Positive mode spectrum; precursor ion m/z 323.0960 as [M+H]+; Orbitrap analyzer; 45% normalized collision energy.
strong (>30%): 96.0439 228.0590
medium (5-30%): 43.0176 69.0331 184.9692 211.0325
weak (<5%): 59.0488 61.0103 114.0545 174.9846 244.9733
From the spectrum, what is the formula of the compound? C17H14N4OS. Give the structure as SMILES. Cc1ocnc1CNc1ncnc2sc(-c3ccccc3)cc12.
